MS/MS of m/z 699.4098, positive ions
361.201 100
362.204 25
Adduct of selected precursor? [2M+Na]+. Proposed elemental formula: C20H26N4O. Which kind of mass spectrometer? Bruker timsTOF Pro 2. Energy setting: 20 eV. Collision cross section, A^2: 263.1.
